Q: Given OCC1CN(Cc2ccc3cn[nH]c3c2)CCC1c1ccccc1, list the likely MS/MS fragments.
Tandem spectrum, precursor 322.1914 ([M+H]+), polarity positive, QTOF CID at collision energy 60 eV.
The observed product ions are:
strong (>30%): 131.0610 [C8H7N2+] 77.0386 [C6H5+]
medium (5-30%): 104.0503 103.0545 [C8H7+]
weak (<5%): 102.0469 [C8H6+]
